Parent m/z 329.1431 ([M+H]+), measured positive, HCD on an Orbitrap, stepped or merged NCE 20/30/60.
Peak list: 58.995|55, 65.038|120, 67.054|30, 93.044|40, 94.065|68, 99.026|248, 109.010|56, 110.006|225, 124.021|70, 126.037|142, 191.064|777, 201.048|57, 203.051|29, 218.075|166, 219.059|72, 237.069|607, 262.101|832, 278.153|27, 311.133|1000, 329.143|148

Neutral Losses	H2O (water) to 311.133
Formula	C17H20N4OS
Rdbe	10
Smiles	CC(C)c1sc(-n2cccc2)nc1C(=O)NCCn1cccc1
